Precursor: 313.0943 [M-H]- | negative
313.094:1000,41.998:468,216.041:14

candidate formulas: C15H14N4O4 (+0.2 ppm), C15H22O3S2 (+1.7 ppm), C11H21F2N2O2PS (-4.3 ppm); 27 CHNOPSFCl formulas within 5 ppm
formula: C15H14N4O4
fragments: 41.998 CNO-
groups: amide; lactam; benzene ring
smiles: o1nc(-c2ccc(C(=O)N3CC4(CNC(=O)C4)C3)cc2)[nH]c1=O
instrument: Orbitrap ID-X, MSn scans merged into one pseudo-MS2
collision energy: merged NCE 20/40/45/60
